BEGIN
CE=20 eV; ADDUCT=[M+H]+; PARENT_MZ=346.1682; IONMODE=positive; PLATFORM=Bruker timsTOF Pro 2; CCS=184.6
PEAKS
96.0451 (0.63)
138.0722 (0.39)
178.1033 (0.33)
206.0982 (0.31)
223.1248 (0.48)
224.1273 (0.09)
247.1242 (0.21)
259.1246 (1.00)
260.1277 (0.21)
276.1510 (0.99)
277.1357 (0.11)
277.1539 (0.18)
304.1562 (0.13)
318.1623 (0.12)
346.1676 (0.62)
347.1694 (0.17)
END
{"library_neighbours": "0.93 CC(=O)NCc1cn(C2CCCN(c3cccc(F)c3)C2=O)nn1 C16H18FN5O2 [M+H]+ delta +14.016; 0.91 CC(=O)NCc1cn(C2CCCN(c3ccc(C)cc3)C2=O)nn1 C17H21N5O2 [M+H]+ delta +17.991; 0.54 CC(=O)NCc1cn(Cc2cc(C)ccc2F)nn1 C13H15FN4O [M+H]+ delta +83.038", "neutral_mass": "345.1601", "formula": "C17H20FN5O2", "rdbe": "10", "smiles": "CC(=O)NCc1cn(C2CCCN(c3ccc(F)cc3C)C2=O)nn1"}
